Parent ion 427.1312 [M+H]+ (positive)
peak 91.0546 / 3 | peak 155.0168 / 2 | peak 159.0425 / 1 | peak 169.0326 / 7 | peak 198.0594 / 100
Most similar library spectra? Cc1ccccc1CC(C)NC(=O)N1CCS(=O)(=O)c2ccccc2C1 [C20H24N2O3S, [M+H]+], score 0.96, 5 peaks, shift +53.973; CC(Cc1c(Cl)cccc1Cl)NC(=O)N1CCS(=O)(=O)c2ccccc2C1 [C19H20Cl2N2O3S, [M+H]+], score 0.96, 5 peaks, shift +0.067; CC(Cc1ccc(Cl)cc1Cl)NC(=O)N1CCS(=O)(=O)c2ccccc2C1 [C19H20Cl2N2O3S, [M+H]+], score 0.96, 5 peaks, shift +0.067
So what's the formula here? C20H21F3N2O3S
2D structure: CC(Cc1ccc(C(F)(F)F)cc1)NC(=O)N1CCS(=O)(=O)c2ccccc2C1
Instrument: Bruker timsTOF Pro 2
Which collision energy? stepped 20/40/60 eV
Collision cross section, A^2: 183.5
